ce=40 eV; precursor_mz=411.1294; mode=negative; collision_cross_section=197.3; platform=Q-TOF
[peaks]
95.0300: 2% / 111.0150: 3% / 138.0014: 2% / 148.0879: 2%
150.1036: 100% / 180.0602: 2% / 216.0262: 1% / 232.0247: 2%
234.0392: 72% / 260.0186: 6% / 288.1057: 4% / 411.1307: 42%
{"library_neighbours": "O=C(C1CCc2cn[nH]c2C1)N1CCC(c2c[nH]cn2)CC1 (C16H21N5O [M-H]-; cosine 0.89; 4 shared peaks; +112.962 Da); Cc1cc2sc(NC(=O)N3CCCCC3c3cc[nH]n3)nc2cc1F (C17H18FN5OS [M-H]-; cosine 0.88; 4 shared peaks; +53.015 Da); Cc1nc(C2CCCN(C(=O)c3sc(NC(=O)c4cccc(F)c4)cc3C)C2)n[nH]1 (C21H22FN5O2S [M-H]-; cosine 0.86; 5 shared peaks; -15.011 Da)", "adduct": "[M-H]-", "formula": "C21H21FN4O2S", "smiles": "Cc1cc(NC(=O)c2cccc(F)c2)sc1C(=O)N1CCCC(c2ncc[nH]2)C1"}
